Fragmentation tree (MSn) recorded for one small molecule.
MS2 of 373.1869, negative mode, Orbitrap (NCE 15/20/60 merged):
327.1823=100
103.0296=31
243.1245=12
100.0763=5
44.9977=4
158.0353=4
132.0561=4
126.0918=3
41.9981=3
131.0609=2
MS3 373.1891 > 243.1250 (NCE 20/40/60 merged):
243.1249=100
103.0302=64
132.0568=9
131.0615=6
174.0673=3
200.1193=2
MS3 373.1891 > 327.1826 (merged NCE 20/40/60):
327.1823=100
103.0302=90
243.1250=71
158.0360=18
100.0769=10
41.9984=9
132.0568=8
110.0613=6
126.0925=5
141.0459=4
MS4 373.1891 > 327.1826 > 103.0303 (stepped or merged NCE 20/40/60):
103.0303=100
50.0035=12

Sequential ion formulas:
C19H25N4O4- -(C6H10O3)-> C13H15N4O-
C19H25N4O4- -(CH2O2)-> C18H23N4O2- -(C12H20N2O2)-> C6H3N2-
Adduct: [M+HCOO]-
Formula: C18H24N4O2
Smiles: c1(CNC(=O)C2CCCN(C(=O)C(C)CC)C2)ccnc(C#N)c1
